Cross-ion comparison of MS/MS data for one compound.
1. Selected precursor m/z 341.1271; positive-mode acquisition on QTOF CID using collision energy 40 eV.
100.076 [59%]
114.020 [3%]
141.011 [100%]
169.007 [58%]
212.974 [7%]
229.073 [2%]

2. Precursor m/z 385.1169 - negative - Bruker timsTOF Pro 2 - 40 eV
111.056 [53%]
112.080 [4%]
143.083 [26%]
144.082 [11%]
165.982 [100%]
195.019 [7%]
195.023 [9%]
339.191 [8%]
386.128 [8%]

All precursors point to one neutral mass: 340.1198 from 341.1271 as [M+H]+; 340.1187 from 385.1169 as [M+HCOO]-.
- Best-fit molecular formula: C16H21ClN2O4
- Major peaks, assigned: from the [M+H]+ precursor, 169.007 C8H6ClO2+; 141.011 C7H6ClO+; 100.076 C5H10NO+
- What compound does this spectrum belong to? (2S,4S)-1-[2-(3-chloro-2-ethoxyphenyl)acetyl]-4-methoxypyrrolidine-2-carboxamide
- Canonical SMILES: CCOc1c(Cl)cccc1CC(=O)N1CC(OC)CC1C(N)=O
